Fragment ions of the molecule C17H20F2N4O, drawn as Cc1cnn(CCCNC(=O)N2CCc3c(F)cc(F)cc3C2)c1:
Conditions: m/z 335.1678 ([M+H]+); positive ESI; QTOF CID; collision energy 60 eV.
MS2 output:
+++ [over 30%]: 95.061 [C5H7N2+], 123.092 [C7H11N2+], 153.052 [C9H7F2+], 178.047 [C10H6F2N+], 133.045 [C9H6F+]
++ [5 to 30%]: 127.036 [C7H5F2+], 83.061 [C4H7N2+], 151.036 [C9H5F2+], 196.057 [C10H8F2NO+], 141.051 [C8H7F2+], 170.078 [C9H10F2N+]
+ [up to 5%]: 148.056 [C9H7FN+], 166.098 [C8H12N3O+], 176.050 [C10H7FNO+], 181.034, 135.048, 68.050 [C4H6N+], 158.040 [C10H5FN+], 150.072 [C9H9FN+], 168.062 [C9H8F2N+]
Collision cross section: 181.8
